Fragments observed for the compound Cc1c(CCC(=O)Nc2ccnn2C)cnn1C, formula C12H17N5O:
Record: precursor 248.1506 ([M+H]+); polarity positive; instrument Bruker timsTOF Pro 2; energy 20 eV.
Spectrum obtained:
98.072:100 109.077:46 151.087:13 248.151:86
